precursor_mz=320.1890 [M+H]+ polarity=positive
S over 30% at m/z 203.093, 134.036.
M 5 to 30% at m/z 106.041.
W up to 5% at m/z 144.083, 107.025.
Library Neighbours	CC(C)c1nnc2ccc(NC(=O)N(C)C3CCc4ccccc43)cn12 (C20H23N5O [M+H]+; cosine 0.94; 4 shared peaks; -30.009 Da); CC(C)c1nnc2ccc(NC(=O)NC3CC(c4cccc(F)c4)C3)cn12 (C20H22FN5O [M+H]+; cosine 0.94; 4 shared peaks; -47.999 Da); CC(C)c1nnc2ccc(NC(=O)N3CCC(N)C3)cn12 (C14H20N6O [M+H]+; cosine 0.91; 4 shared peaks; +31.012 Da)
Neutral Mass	319.1808
Candidate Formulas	C8H24ClF2N9 (+1.9 ppm), C14H27FN3O2P (-2.4 ppm), C16H22FN5O (+2.8 ppm), C19H21N5 (+6.4 ppm), C15H30ClN3S (-9.9 ppm); 17 CHNOPSFCl formulas within 10 ppm
Formula	C16H22FN5O
Fragments	203.093 C10H11N4O+
Smiles	CC(C)c1nnc2ccc(NC(=O)N3CCCC(C)(F)C3)cn12
Instrument	Bruker timsTOF Pro 2
Collision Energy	40 eV
Ccs	180.1
